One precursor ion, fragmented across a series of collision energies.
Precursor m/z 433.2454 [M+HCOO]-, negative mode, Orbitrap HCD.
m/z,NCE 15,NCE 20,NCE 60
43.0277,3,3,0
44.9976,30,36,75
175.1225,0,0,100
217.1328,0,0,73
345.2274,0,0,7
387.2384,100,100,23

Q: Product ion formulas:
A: 387.2384 C21H31N4O3-
Q: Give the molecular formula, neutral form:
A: C21H32N4O3
Q: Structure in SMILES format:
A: CC(=O)Nc1ccc(C(=O)NCCCN2CCOCC2)c(N2CCCCC2)c1
Q: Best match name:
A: 4-ACETAMIDO-N-[3-(MORPHOLIN-4-YL)PROPYL]-2-(PIPERIDIN-1-YL)BENZAMIDE
